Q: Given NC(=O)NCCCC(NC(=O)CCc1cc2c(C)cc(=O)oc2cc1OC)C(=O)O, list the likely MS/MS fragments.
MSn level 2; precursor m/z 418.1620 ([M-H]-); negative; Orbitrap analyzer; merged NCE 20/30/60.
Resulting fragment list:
Large, >30%: [131.082	157.052	340.165	375.154]
Medium, 5-30%: [44.998	186.078	201.102]
